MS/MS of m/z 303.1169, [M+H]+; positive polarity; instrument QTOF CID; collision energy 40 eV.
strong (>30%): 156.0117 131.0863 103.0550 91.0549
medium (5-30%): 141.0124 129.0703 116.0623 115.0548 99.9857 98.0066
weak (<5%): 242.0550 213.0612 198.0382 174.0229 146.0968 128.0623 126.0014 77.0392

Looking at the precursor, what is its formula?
C16H19N2O2S+
Note: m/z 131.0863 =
C10H11+
Assign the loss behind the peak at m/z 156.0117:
C10H13N
Molecular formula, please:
C16H18N2O2S
Unsaturation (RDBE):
9
Substructure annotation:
amide, methoxy, benzene ring, thiazole
SMILES:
COCc1nc(C(=O)NCC2(c3ccccc3)CC2)cs1
Library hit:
2-(methoxymethyl)-N-[(1-phenylcyclopropyl)methyl]-1,3-thiazole-4-carboxamide
